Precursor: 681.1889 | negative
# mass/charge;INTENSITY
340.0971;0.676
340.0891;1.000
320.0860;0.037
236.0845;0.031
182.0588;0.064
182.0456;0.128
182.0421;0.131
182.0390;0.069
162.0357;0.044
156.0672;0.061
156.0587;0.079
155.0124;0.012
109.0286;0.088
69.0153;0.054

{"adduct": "[2M-H]-", "neutral_mass": "341.0987", "formula": "C15H14F3N3O3", "smiles": "O=C(O)C1CN(C(=O)Cc2cn3ccccc3n2)CC1C(F)(F)F", "instrument": "Bruker timsTOF Pro 2", "collision_energy": "stepped 20/40/60 eV", "ccs": "231.8"}
